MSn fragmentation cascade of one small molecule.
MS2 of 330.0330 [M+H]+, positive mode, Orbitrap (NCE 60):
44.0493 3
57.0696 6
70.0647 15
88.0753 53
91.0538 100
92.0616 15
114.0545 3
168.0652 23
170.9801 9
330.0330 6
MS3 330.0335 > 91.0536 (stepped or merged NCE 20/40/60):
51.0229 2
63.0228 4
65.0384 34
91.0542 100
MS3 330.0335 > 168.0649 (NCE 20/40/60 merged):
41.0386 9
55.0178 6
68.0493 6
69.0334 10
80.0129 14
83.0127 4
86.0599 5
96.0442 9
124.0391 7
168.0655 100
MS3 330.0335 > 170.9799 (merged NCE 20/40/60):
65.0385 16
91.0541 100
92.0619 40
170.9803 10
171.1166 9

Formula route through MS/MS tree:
C13H17BrNO4+ -(C6H10BrNO4)-> C7H7+
C13H17BrNO4+ -(C5H7BrO)-> C8H10NO3+
C13H17BrNO4+ -(C6H9NO4)-> C7H8Br+
{"formula": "C13H16BrNO4", "smiles": "O=C1OC2C(Br)C3CC2C1C3C(=O)N1CCOCC1"}
